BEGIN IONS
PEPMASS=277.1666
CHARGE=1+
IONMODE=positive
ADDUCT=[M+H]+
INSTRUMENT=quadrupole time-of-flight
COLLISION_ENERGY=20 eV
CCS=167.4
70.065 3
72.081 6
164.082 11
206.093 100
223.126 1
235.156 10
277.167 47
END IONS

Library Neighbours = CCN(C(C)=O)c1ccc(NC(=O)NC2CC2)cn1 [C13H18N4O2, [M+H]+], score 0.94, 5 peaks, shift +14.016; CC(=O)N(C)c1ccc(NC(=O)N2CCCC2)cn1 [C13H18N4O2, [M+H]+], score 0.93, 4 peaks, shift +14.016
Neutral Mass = 276.1586
Candidate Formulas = C14H20N4O2 (+2.5 ppm), C9H20F4N4O (+7.2 ppm), C13H24O6 (+7.4 ppm); 9 CHNOPSFCl formulas within 10 ppm
Formula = C14H20N4O2
Neutral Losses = C2H2O (ketene) to 235.156; C4H9N (pyrrolidine) to 206.093
Diagnostic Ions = 70.065 = pyrrolinium (proline/pyrrolidine immonium)
Smiles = CCN(C(C)=O)c1ccc(NC(=O)N2CCCC2)cn1
Name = N-[6-(N-ethylacetamido)pyridin-3-yl]pyrrolidine-1-carboxamide
